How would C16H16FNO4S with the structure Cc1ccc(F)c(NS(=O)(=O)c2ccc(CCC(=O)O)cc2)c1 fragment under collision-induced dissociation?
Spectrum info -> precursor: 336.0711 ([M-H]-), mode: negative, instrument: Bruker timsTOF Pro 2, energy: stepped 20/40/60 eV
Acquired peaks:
mz = [336.0721, 167.0174, 124.0570, 168.0252, 139.9937, 292.0817, 103.0563, 119.0507]
abundance = [100, 52, 31, 31, 15, 15, 11, 7]
Collision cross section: 179.4
